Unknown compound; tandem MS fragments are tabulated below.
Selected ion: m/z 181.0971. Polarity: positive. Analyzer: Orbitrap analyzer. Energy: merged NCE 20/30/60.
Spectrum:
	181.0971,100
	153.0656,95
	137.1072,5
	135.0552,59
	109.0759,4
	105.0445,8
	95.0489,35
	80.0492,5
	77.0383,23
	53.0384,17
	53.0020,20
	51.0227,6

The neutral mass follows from [M+H]+ as 181.0971 - 1.0073 = 180.0898 Da.
5 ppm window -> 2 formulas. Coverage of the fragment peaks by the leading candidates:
C9H12N2O2 -0.3 ppm, 100%
C4H13ClN6 +4.5 ppm, 0%
The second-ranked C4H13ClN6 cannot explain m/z 105.0445, whereas C9H12N2O2 assigns it as C6H5N2+.
Taking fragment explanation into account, C9H12N2O2 ranks highest (-0.3 ppm; RDBE 5).
So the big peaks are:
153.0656 C7H9N2O2+, loss of ethylene (C2H4)
137.1072 C8H13N2+, loss of carbon dioxide (CO2)
135.0552 C7H7N2O+, loss of C2H6O
105.0445 C6H5N2+, loss of C3H8O2
80.0492 C5H6N+, loss of C4H7NO2
Cleavage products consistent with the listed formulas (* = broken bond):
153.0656 *n1nc(C2CC2)cc1C(=O)O
137.1072 *c1cc(C2CC2)nn1CC
135.0552 *C(=O)c1cc(C2CC2)nn1*
105.0445 *c1cc(C2CC2)nn1*
Structure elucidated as CCn1nc(C2CC2)cc1C(=O)O; its formula is C9H12N2O2.
